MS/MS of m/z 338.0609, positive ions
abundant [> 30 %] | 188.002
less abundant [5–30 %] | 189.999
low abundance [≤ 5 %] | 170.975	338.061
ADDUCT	[M+H]+
FORMULA	C14H12FN3O4S
SMILES	Cc1ccc(-c2noc(-c3cc(S(N)(=O)=O)c(C)o3)n2)cc1F
INSTRUMENT	Bruker timsTOF Pro 2
COLLISION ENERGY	20 eV
CCS	179.9
